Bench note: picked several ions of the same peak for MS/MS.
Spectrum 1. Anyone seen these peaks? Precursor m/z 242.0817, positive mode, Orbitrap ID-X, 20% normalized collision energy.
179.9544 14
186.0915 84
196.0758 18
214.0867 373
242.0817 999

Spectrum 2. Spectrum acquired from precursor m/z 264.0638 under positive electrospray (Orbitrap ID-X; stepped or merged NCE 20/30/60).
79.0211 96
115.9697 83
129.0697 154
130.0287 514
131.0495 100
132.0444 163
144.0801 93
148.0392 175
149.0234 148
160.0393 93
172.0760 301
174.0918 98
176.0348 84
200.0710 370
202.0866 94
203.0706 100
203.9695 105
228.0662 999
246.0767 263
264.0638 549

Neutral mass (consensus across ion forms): 241.0744 from 242.0817 as [M+H]+, 241.0746 from 264.0638 as [M+Na]+
1. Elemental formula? C14H11NO3
2. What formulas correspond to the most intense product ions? from the [M+Na]+ precursor, 228.0662 C13H10NO3+; 200.0710 C12H10NO2+; 172.0760 C11H10NO+; 148.0392 C8H6NO2+; 130.0287 C8H4NO+
3. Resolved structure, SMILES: O=C1C(=O)C2=C(NC(=O)C2(C)C)c2ccccc21
